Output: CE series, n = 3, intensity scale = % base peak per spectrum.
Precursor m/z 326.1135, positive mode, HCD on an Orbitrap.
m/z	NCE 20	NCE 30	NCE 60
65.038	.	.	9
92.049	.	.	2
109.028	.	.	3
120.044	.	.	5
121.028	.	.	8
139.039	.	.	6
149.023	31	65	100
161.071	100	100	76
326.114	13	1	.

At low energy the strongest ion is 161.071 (C9H9N2O+), but at high energy 149.023 (C8H5O3+) outgrows it.
How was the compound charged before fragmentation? [M+H]+
Best-fit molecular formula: C17H15N3O4
Putative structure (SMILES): n1(C)nc(CNC(=O)c2ccc3c(c2)OCO3)cc1-c1ccco1
